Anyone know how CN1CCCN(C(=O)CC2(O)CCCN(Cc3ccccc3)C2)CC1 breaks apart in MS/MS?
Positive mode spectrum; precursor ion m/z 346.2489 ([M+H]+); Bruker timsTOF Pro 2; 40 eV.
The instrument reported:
abundant, > 30 % at m/z 91.0545 [C7H7+], 186.1283 [C13H16N+].
less abundant, 5–30 % at m/z 115.1235 [C6H15N2+], 123.0679 [C7H9NO+], 214.1229 [C14H16NO+], 328.2387 [C20H30N3O+].
low abundance, ≤ 5 % at m/z 96.0812 [C6H10N+], 188.1415, 190.1228 [C12H16NO+], 216.1375 [C14H18NO+], 221.1649 [C13H21N2O+], 232.1332 [C14H18NO2+].
Collision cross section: 183.4
